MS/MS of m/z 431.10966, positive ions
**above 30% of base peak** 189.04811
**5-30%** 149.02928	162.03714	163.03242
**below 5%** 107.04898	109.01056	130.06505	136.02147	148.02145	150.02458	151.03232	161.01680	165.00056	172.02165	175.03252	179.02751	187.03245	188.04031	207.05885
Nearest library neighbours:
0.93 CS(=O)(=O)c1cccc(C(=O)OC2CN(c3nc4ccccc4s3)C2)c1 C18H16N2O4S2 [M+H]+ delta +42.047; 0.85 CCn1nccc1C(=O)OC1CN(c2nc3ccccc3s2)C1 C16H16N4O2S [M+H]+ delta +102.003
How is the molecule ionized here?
[M+H]+
Possible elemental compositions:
C19H22ClF2N2O3P (-0.2 ppm), C21H22N2O4S2 (+0.7 ppm), C20H20FN4O2PS (-1.1 ppm), C24H19ClN4S (+1.1 ppm), C14H20F2N2O11 (-2.6 ppm); 145 CHNOPSFCl formulas within 5 ppm
What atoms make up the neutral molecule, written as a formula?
C21H22N2O4S2
Main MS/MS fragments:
189.04811 C10H9N2S+, 163.03242 C8H7N2S+, 162.03714 C9H8NS+
Structure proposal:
CC(C)S(=O)(=O)c1ccc(CC(=O)OC2CN(c3nc4ccccc4s3)C2)cc1
Instrument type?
Orbitrap ID-X
Energy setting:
NCE 60%
